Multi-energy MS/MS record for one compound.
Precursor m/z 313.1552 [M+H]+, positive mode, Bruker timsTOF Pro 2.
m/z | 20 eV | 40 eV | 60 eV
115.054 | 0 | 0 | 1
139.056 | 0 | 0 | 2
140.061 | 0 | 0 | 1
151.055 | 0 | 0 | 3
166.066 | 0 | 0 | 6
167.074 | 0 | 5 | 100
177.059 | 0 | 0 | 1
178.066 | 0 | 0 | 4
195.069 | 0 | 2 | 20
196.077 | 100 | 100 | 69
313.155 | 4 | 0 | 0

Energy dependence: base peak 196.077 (C13H10NO+) at low CE -> 167.074 (C12H9N+) at high CE.
{"formula": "C18H20N2O3", "smiles": "C1(O)(CNC(=O)c2ccccc2Nc2ccccc2)CCOC1"}
